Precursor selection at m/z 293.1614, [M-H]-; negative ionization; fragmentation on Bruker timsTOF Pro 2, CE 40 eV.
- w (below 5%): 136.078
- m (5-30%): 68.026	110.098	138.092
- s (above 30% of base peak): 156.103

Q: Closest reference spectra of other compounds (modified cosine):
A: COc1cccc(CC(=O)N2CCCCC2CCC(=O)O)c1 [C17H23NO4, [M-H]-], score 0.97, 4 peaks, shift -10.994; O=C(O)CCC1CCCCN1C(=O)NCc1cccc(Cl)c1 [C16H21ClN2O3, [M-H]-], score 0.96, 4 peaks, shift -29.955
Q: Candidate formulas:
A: C9H23ClN8O (+1.2 ppm), C14H22N4O3 (-1.7 ppm), C14H25ClF2N2 (+4.2 ppm), C11H23FN4O4 (-5.6 ppm); 14 CHNOPSFCl formulas within 10 ppm
Q: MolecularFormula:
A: C14H22N4O3
Q: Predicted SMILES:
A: O=C(O)CCC1CCCCN1C(=O)CCCn1cncn1
Q: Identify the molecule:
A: 3-{1-[4-(1H-1,2,4-triazol-1-yl)butanoyl]piperidin-2-yl}propanoic acid
